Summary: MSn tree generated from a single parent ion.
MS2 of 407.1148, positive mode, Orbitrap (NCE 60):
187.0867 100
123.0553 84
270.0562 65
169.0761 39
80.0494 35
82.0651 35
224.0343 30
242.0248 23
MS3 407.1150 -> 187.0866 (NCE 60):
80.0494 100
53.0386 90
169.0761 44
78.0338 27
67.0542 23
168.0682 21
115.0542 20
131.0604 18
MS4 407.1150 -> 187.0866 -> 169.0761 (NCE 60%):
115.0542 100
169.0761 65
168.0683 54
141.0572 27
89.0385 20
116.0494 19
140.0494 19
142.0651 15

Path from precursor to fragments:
C19H18F3N4OS+ -(C8H7F3N2S)-> C11H11N2O+ -(H2O)-> C11H9N2+
- Determine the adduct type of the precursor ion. [M+H]+
- MolecularFormula: C19H17F3N4OS
- Canonical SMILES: NC(=O)c1cnccc1N1CCC(c2nc3cc(C(F)(F)F)ccc3s2)CC1
